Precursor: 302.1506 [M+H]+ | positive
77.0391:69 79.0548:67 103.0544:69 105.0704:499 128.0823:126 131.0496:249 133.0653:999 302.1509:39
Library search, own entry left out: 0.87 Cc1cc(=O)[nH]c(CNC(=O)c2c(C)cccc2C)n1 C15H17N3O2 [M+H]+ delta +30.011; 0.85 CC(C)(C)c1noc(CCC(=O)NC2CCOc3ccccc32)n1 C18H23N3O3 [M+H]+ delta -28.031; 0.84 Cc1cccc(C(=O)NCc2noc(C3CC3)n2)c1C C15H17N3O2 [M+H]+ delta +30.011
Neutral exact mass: 301.1426
Which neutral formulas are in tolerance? C10H25Cl2N5O (-1.0 ppm), C16H19N3O3 (+2.3 ppm), C10H21F2N3O5 (-5.3 ppm); 30 CHNOPSFCl formulas within 10 ppm
Predicted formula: C16H19N3O3
Annotated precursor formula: C16H20N3O3+
Annotate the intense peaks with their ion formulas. 133.0653 C9H9O+; 131.0496 C9H7O+; 128.0823 C5H10N3O+; 105.0704 C8H9+; 103.0544 C8H7+; 79.0548 C6H7+; 77.0391 C6H5+
Unsaturation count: 9
Write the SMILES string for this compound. Cc1noc(C(C)NC(=O)CC2CCOc3ccccc32)n1
Compound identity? 2-(3,4-dihydro-2H-1-benzopyran-4-yl)-N-[1-(3-methyl-1,2,4-oxadiazol-5-yl)ethyl]acetamide
MS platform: Bruker timsTOF Pro 2
Collision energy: stepped 20/40/60 eV
CCS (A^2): 162.8
